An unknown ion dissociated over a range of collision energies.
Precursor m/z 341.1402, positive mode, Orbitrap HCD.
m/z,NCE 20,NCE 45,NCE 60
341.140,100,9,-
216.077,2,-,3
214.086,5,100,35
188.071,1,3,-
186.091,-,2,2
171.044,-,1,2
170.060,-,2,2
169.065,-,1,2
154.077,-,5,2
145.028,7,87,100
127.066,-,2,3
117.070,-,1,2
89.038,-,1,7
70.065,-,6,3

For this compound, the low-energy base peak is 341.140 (C18H18FN4O2+) and the high-energy base peak is 145.028 (C9H5O2+).
1. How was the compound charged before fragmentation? [M+H]+
2. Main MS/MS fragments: 214.086 C13H12NO2+; 145.028 C9H5O2+
3. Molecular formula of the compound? C18H17FN4O2
4. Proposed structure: Cc1ncnc(N2CCN(C(=O)c3cc4ccccc4o3)CC2)c1F
